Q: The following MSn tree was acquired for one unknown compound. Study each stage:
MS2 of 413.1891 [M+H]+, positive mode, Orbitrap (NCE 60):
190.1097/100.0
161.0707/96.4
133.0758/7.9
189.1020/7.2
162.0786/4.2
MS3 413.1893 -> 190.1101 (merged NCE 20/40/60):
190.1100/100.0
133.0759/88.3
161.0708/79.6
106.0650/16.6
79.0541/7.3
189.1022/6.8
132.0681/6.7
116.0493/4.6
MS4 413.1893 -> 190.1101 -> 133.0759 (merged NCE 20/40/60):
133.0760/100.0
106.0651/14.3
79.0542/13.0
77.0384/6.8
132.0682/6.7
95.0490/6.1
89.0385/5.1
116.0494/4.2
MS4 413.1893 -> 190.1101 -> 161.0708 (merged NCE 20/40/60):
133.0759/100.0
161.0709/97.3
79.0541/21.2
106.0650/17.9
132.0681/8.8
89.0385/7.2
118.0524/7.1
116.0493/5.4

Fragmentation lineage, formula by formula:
C23H29N2O3S+ -(C12H15O2S)-> C11H14N2O+ -(C3H5O)-> C8H9N2+
C23H29N2O3S+ -(C12H15O2S)-> C11H14N2O+ -(C2H5)-> C9H9N2O+
1. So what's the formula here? C23H28N2O3S
2. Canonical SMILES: CCN1C(=O)CCc2cc(NS(=O)(=O)c3ccc(C4CCCCC4)cc3)ccc21
3. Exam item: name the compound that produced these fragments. 4-CYCLOHEXYL-N-(1-ETHYL-2-OXO-1,2,3,4-TETRAHYDROQUINOLIN-6-YL)BENZENE-1-SULFONAMIDE
